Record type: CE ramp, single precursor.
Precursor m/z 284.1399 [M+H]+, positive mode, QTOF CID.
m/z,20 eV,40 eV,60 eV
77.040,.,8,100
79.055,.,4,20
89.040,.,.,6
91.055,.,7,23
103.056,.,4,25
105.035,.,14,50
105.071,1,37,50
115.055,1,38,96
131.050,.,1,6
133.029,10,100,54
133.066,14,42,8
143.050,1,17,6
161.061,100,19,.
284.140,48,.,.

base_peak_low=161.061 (C10H9O2+); base_peak_high=77.040 (C6H5+)
Fragments	161.061 C10H9O2+, 143.050 C10H7O+, 133.066 C9H9O+, 133.029 C8H5O2+, 115.055 C9H7+, 105.071 C8H9+, 105.035 C7H5O+, 103.056 C8H7+
Formula	C16H17N3O2
Smiles	O=C(c1ccccc1OC1CC1)N1CC(n2ccnc2)C1
